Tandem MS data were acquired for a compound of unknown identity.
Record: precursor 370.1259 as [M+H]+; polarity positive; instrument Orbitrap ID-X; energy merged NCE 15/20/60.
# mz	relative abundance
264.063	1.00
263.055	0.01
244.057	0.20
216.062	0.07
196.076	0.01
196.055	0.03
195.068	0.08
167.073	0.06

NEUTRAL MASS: 369.1188
PRECURSOR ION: C18H19F3NO4+
FORMULA: C18H18F3NO4
RDBE: 9
GROUPS: ester, alcohol, aniline nitrogen, benzene ring, trifluoromethyl
SMILES: c1(Nc2cccc(C(F)(F)F)c2)ccccc1C(=O)OCCOCCO
NAME: Etofenamate
